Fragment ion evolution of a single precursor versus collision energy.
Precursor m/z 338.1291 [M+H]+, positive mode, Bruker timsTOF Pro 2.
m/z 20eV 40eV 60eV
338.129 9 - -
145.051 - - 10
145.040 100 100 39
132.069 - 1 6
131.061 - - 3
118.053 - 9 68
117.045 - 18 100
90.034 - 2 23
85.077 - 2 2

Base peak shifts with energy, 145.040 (C8H5N2O+) first, then 117.045 (C7H5N2+) at the top of the ramp.
Which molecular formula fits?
C14H19N5O3S
Structure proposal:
CN(C)S(=O)(=O)N1CCN(C(=O)c2ccc3[nH]cnc3c2)CC1
